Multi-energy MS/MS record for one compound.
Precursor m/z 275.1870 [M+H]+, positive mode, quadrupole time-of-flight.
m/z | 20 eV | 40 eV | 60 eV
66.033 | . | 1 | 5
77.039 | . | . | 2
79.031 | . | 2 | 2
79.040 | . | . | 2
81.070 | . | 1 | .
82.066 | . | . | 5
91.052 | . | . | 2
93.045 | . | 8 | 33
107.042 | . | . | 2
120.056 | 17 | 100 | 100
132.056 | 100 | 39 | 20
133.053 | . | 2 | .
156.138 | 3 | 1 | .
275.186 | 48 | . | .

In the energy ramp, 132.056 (C7H6N3+) starts as the base peak and 120.056 (C6H6N3+) ends as it.
Candidate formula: C15H22N4O. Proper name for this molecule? ({imidazo[1,2-a]pyrazin-3-yl}methyl)({[(2R,3R)-2-(propan-2-yl)oxolan-3-yl]methyl})amine. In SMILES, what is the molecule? CC(C)C1OCCC1CNCc1cnc2cnccn12.
